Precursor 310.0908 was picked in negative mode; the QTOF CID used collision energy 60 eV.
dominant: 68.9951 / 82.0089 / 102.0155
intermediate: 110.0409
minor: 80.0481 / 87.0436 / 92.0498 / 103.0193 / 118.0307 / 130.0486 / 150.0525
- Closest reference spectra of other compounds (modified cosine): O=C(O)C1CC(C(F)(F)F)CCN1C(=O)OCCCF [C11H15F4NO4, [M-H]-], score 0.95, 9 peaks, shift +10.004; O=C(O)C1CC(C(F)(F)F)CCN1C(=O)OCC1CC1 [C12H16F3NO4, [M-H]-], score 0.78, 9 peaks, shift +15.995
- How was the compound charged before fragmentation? [M-H]-
- Formulas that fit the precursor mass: C12H16F3NO5 (+0.1 ppm), C9H19FN5O2PS (-0.1 ppm), C15H16ClF2N3 (-6.4 ppm); 44 CHNOPSFCl formulas within 10 ppm
- Elemental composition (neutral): C12H16F3NO5
- What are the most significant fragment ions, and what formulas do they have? 150.0525 C6H7F3N-, 102.0155 C4H2F2N-, 68.9951 CF3-
- Contained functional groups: carboxylic acid; carbamate; piperidine; trifluoromethyl
- Enter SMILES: O=C(O)C1CC(C(F)(F)F)CCN1C(=O)OC1CCOC1
